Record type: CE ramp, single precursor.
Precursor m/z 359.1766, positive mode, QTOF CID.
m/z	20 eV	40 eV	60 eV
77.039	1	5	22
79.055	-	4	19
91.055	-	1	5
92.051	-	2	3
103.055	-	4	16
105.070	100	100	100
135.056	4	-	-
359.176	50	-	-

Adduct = [M+H]+
Fragments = 105.070 C8H9+, 103.055 C8H7+, 79.055 C6H7+, 77.039 C6H5+
Formula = C23H22N2O2
Smiles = Cc1ccccc1CN(Cc1ccccn1)C(=O)C1Cc2ccccc2O1
